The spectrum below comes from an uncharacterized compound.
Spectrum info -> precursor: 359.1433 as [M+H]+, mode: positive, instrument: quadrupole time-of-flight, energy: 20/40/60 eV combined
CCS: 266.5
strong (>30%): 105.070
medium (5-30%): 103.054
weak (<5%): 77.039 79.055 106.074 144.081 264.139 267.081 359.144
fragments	105.070 C8H9+; 103.054 C8H7+; 79.055 C6H7+; 77.039 C6H5+
formula	C19H22N2O3S
rdbe	10
groups	lactam, sulfonamide, benzene ring
smiles	Cc1ccc(CN(C)S(=O)(=O)c2ccc(N3CCCC3=O)cc2)cc1
